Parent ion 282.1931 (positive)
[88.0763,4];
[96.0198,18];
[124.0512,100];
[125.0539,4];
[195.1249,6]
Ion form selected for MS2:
[M+H]+
Which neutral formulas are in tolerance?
C10H24FN5O3 (-1.8 ppm), C13H23N5O2 (+2.3 ppm), C12H28ClN3O2 (-4.2 ppm), C12H27NO6 (+7.1 ppm), C10H27N5O2S (-9.7 ppm); 7 CHNOPSFCl formulas within 10 ppm
Elemental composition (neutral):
C13H23N5O2
Fragmentation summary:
195.1249 C9H15N4O+; 124.0512 C5H6N3O+; 96.0198 C3H2N3O+; 88.0763 C4H10NO+
Which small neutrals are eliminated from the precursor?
C4H9NO (morpholine) to 195.1249
2D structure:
CCn1ncc(C(=O)NCC(C)(C)N2CCOCC2)n1
Exam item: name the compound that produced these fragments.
2-ethyl-N-[2-methyl-2-(morpholin-4-yl)propyl]-2H-1,2,3-triazole-4-carboxamide
MS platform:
Bruker timsTOF Pro 2
Which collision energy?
40 eV
CCS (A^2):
167.2
